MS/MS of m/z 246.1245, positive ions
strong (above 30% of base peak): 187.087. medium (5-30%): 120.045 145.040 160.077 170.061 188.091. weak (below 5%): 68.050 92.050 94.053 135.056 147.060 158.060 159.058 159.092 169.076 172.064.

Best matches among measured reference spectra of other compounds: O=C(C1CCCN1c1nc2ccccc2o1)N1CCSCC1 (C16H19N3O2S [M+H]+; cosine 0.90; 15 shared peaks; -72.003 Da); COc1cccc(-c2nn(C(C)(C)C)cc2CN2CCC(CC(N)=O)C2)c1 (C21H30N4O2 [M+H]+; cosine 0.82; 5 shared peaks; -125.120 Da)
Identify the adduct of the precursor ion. [M+H]+
Which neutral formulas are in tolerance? C5H17ClFN7O (+2.1 ppm), C13H15N3O2 (+3.3 ppm), C11H20NO3P (-3.5 ppm), C8H16ClN7 (+6.7 ppm), C8H15F4N3O (+8.6 ppm); 10 CHNOPSFCl formulas within 10 ppm
Write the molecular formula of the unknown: C13H15N3O2
Peak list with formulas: 187.087 C11H11N2O+, 170.061 C11H8NO+, 120.045 C7H6NO+
Propose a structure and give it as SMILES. CNC(=O)C1CCCN1c1nc2ccccc2o1
MS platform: Bruker timsTOF Pro 2
Which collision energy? 40 eV
Collision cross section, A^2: 152.5
